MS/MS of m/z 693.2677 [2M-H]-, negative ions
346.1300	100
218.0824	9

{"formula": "C18H21NO6", "precursor_ion": "C36H41N2O12-", "name": "1-[2-(2,3-dihydro-1,4-benzodioxin-6-yl)cyclopropanecarbonyl]-4-hydroxypiperidine-4-carboxylic acid", "smiles": "C1CC(O)(C(=O)O)CCN1C(=O)C1CC1c1ccc2c(c1)OCCO2", "instrument": "Bruker timsTOF Pro 2", "collision_energy": "20/40/60 eV combined", "ccs": "254.3"}
